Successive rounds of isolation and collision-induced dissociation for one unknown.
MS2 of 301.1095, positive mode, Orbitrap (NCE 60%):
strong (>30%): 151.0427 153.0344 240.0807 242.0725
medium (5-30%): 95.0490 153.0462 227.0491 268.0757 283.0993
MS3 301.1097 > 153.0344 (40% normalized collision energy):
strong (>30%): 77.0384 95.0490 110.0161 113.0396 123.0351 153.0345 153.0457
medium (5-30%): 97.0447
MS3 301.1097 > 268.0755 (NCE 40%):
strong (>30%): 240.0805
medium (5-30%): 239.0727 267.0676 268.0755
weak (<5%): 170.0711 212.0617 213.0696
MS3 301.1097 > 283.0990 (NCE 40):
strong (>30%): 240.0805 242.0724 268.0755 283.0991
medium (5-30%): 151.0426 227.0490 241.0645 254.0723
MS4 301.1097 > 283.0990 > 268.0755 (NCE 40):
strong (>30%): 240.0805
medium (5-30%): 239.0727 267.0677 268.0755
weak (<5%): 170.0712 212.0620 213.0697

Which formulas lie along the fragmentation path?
C15H14FN4O2+ -(C7H8N4)-> C8H6FO2+
C15H14FN4O2+ -(CH5O)-> C14H9FN4O+
C15H14FN4O2+ -(H2O)-> C15H12FN4O+ -(CH3)-> C14H9FN4O+
{"adduct": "[M+H]+", "formula": "C15H13FN4O2", "smiles": "COc1ccc(C(=O)Nc2cccn3c(C)nnc23)cc1F", "name": "3-FLUORO-4-METHOXY-N-{3-METHYL-[1,2,4]TRIAZOLO[4,3-A]PYRIDIN-8-YL}BENZAMIDE"}
